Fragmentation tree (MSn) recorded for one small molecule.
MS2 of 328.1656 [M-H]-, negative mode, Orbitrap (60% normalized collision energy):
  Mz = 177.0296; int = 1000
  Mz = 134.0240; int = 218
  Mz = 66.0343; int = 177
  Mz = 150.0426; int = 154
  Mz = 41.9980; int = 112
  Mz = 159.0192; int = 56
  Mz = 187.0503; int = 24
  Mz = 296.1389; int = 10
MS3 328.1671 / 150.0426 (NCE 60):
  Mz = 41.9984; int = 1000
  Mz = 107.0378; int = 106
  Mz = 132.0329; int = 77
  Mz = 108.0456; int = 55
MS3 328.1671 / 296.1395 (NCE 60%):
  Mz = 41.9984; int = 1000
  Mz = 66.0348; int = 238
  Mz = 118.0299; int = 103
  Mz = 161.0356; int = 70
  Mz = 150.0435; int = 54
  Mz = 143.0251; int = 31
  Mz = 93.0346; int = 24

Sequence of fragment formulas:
C18H22N3O3-, minus C11H16NO gives C7H6N2O2-
C18H22N3O3-, minus CH4O gives C17H18N3O2-
Based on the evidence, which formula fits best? C18H23N3O3
Deduced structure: COc1ccc(C(N)=O)cc1NC(=O)C(CC(C)C)n1cccc1
